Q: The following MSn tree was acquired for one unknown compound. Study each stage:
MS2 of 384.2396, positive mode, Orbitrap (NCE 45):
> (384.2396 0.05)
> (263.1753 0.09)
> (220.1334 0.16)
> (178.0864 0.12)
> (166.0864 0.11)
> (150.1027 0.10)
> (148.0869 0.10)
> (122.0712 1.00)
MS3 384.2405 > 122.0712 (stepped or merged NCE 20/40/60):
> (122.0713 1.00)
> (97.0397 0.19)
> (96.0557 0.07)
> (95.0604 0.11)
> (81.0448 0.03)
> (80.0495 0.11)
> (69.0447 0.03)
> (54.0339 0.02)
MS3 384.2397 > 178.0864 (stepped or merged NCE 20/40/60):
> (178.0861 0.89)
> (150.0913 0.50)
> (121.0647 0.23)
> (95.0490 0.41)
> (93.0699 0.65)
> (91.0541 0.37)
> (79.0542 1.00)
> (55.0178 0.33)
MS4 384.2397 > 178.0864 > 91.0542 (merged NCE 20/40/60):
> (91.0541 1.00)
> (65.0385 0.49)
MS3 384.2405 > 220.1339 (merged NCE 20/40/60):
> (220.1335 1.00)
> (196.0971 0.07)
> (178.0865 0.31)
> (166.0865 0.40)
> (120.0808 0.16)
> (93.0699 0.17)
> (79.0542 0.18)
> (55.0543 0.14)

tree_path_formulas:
C21H30N5O2+ -(C15H22N2O2)-> C6H8N3+
C21H30N5O2+ -(C11H18N4)-> C10H12NO2+ -(C3H5NO2)-> C7H7+
C21H30N5O2+ -(C8H12N4)-> C13H18NO2+
Adduct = [M+H]+
Formula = C21H29N5O2
Smiles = O=C1C2C3CCC(C3)C2C(=O)N1CCCCN1CCN(c2ncccn2)CC1
Name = Tandospirone
